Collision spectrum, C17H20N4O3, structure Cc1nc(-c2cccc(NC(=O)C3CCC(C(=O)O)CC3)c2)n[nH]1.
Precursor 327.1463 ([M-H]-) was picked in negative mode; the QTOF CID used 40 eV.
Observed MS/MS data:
Mass	rel_int
153.056	0.226
172.075	0.024
173.083	1.000
199.063	0.081
281.141	0.026
283.157	0.119
291.125	0.024
309.137	0.194
